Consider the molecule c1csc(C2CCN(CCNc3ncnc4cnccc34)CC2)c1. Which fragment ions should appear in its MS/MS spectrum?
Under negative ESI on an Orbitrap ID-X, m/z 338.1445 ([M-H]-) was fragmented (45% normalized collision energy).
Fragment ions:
(145.0507;322)
(158.0587;971)
(171.0672;293)
(338.1430;1000)
